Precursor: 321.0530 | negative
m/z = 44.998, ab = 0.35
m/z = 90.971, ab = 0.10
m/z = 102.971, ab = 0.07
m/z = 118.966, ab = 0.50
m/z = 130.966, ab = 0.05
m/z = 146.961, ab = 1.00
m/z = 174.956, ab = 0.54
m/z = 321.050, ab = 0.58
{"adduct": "[M+Cl]-", "candidate_formulas": "C14H16F2O2S (-1.1 ppm), C10H23O3PS2 (+3.4 ppm), C9H11FN6O4 (+3.6 ppm), C9H20ClN2O4P (-4.6 ppm); 21 CHNOPSFCl formulas within 5 ppm", "formula": "C9H11FN6O4", "name": "Azvudine", "smiles": "n1(C2OC(CO)(N=[N+]=[N-])C(O)C2F)ccc(N)nc1=O", "instrument": "Orbitrap ID-X, MSn scans merged into one pseudo-MS2", "collision_energy": "stepped or merged NCE 15/20/40/60"}
